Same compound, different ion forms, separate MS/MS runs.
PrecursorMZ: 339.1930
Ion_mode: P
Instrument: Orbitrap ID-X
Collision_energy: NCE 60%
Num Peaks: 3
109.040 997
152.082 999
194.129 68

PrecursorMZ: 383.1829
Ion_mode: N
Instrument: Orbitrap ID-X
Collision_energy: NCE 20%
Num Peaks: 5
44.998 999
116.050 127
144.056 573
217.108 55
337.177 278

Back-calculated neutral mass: 338.1857 from 339.1930 as [M+H]+; 338.1847 from 383.1829 as [M+HCOO]-.
Formula: C18H22N6O. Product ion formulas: from the [M+HCOO]- precursor, 337.177 C18H21N6O-; 217.108 C11H13N4O-; 144.056 C8H6N3-. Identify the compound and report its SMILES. c1cccc(-c2cn(CCNC(=O)c3cnn(C(C)C)c3C)nn2)c1.
